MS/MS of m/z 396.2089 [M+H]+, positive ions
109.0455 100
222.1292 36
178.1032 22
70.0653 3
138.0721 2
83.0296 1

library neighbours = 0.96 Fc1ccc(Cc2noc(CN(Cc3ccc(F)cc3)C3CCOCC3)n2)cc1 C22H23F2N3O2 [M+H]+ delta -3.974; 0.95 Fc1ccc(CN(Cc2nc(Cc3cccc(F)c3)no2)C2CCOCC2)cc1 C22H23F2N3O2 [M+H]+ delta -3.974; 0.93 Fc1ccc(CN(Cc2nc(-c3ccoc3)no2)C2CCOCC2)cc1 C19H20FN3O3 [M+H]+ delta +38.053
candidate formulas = C17H31ClF5NO (+0.5 ppm), C15H28ClF2N7O (+1.1 ppm), C23H26FN3O2 (+1.8 ppm), C12H30N9O2PS (+9.0 ppm); 64 CHNOPSFCl formulas within 10 ppm
formula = C23H26FN3O2
fragments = 222.1292 C13H17FNO+; 178.1032 C11H13FN+; 109.0455 C7H6F+
groups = tertiary amine, benzene ring, aryl fluoride
smiles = Cc1ccccc1Cc1noc(CN(Cc2ccc(F)cc2)C2CCOCC2)n1
name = N-[(4-fluorophenyl)methyl]-N-({3-[(2-methylphenyl)methyl]-1,2,4-oxadiazol-5-yl}methyl)oxan-4-amine
instrument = Bruker timsTOF Pro 2
collision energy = 40 eV
ccs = 191.9
